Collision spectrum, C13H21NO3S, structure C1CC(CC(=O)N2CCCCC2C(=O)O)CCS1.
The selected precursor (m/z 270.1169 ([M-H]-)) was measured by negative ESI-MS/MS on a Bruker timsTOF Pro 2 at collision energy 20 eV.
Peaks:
LARGE | 270.1175 [C13H20NO3S-]; 128.0714 [C6H10NO2-]
MEDIUM | 226.1272 [C12H20NOS-]; 180.1393 [C11H18NO-]
